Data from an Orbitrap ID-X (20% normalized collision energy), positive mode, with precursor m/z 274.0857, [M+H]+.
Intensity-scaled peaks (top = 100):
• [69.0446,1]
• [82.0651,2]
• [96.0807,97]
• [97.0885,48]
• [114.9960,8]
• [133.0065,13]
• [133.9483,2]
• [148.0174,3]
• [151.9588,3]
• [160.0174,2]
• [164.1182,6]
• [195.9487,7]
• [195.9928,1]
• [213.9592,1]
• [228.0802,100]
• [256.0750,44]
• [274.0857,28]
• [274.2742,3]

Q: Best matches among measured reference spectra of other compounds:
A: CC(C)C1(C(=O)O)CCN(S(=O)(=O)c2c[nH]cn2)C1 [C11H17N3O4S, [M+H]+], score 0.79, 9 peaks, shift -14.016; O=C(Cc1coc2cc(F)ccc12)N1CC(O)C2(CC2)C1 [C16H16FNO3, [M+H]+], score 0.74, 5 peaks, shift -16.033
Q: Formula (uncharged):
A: C10H15N3O4S
Q: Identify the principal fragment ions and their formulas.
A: 228.0802 C9H14N3O2S+, 97.0885 C6H11N+, 96.0807 C6H10N+
Q: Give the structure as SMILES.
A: c1(S(=O)(=O)N2CCC(CC)(C(=O)O)C2)cnc[nH]1
